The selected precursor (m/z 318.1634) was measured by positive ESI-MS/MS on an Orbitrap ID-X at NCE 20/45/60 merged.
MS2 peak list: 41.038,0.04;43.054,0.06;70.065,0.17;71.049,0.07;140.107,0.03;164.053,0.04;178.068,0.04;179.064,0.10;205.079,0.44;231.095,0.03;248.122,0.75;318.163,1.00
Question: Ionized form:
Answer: [M+H]+
Question: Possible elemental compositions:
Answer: C17H23N3OS (-0.2 ppm), C16H25ClFNO2 (+1.1 ppm), C9H25ClFN7S (-1.1 ppm), C19H24ClNO (+4.7 ppm); 14 CHNOPSFCl formulas within 5 ppm
Question: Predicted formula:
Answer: C17H23N3OS
Question: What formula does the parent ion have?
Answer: C17H24N3OS+
Question: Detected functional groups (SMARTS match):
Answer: amide; benzene ring; piperazine; thiazole
Question: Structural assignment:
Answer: CCCC(=O)N1CCN(c2nc3cc(C)cc(C)c3s2)CC1
